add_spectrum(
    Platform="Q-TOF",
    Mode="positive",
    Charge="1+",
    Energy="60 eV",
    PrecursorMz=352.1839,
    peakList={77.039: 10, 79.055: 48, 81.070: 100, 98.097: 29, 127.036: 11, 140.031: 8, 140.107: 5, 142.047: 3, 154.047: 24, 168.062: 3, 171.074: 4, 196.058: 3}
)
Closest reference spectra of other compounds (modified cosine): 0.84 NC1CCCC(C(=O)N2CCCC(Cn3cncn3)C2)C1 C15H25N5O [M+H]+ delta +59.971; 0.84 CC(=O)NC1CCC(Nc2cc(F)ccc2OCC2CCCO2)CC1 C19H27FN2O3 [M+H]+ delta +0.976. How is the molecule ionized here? [M+H]+. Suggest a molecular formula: C18H23F2N3O2. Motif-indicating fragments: 77.039 = phenyl. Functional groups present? amide; lactam; secondary amine; benzene ring; aryl fluoride. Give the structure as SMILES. CC(=O)NC1CCC(NC2CC(=O)N(c3c(F)cccc3F)C2)CC1.
